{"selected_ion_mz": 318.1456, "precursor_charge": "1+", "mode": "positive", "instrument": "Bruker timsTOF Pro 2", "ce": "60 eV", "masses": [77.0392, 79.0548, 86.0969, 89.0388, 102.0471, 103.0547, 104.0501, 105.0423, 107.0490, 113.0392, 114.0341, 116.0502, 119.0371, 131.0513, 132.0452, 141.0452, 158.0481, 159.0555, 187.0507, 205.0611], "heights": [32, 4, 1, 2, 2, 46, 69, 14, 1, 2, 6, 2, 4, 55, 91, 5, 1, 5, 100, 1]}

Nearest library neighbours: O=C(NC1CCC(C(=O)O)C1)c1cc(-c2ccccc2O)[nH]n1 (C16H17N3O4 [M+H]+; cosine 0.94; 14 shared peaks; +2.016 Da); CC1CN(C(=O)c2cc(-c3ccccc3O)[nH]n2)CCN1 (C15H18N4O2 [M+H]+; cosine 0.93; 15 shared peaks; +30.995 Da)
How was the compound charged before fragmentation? [M+H]+
Mass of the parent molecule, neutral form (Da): 317.1376
Which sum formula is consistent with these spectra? C16H19N3O4
Determine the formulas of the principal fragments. 187.0507 C10H7N2O2+; 159.0555 C9H7N2O+; 141.0452 C9H5N2+; 104.0501 C7H6N+; 77.0392 C6H5+
Putative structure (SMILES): C(NC(=O)c1cc(-c2ccccc2O)[nH]n1)(C(=O)O)C(C)CC
